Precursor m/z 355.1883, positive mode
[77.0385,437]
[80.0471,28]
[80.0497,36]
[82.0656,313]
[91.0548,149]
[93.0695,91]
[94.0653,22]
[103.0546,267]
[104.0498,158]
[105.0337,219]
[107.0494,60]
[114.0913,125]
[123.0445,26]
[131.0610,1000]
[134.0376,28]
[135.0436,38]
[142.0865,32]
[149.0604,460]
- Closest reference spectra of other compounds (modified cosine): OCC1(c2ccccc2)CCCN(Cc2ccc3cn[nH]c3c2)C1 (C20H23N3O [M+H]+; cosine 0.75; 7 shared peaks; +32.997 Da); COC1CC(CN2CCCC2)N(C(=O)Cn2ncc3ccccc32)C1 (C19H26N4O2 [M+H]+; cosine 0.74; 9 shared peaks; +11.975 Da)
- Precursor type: [M+H]+
- Formulas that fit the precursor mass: C18H22N6O2 (+1.7 ppm), C17H26F4O3 (-2.2 ppm), C16H32FO3PS (+4.6 ppm), C10H27ClN10S (-5.4 ppm), C18H27FN2O2S (+9.3 ppm); 52 CHNOPSFCl formulas within 10 ppm
- Which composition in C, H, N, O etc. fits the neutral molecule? C18H22N6O2
- MS2 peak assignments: 142.0865 C7H12NO2+; 135.0436 C8H7O2+; 131.0610 C8H7N2+; 114.0913 C6H12NO+; 82.0656 C5H8N+; 80.0497 C5H6N+; 77.0385 C6H5+
- List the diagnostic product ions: 77.0385 = phenyl
- Assigned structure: COC1CC(Cn2ccc(N)n2)N(C(=O)Cn2ncc3ccccc32)C1
- Which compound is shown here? 1-[(2S,4R)-2-[(3-amino-1H-pyrazol-1-yl)methyl]-4-methoxypyrrolidin-1-yl]-2-(1H-indazol-1-yl)ethan-1-one
- Instrument: Bruker timsTOF Pro 2
- CE: 60 eV
- Collision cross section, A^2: 180.5
